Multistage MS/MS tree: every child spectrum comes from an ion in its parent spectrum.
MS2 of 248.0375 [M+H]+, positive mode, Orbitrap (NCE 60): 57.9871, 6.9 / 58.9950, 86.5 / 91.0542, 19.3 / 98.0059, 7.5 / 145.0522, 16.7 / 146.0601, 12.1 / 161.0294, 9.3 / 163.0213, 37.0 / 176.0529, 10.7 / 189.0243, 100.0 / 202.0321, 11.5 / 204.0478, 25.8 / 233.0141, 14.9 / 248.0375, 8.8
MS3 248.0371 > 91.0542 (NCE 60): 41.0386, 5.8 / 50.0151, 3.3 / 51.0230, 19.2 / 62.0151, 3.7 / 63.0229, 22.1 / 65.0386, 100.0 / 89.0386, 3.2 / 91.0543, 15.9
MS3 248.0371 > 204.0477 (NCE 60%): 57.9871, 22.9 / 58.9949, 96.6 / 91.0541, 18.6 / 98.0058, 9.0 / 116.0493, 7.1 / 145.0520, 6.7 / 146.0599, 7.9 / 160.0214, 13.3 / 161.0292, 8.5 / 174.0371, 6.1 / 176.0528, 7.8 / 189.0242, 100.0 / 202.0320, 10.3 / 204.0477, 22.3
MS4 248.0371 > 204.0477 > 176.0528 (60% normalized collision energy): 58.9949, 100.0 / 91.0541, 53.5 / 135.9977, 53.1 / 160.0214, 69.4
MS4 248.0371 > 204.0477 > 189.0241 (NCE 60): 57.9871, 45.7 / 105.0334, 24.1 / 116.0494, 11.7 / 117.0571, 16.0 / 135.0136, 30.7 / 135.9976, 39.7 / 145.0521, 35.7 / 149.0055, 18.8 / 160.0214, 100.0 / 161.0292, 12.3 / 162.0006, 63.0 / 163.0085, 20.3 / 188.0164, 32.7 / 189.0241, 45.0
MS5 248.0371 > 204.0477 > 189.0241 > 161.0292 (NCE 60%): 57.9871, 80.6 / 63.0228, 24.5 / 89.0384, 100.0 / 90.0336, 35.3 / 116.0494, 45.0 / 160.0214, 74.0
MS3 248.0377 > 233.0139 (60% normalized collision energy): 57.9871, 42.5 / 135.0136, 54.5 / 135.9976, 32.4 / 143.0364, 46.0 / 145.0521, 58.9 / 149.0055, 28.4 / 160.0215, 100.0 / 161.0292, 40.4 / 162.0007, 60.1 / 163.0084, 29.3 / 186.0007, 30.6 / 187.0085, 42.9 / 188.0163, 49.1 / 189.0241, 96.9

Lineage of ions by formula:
C12H10NO3S+ -(C5H3NO3S)-> C7H7+
C12H10NO3S+ -(CO2)-> C11H10NOS+ -(CO)-> C10H10NS+
C12H10NO3S+ -(CO2)-> C11H10NOS+ -(CH3)-> C10H7NOS+ -(CO)-> C9H7NS+
C12H10NO3S+ -(CH3)-> C11H7NO3S+
{"formula": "C12H9NO3S", "smiles": "O=C(O)c1cnc(-c2ccc3c(c2)CCO3)s1", "name": "2-(2,3-dihydro-1-benzofuran-5-yl)-1,3-thiazole-5-carboxylic acid"}
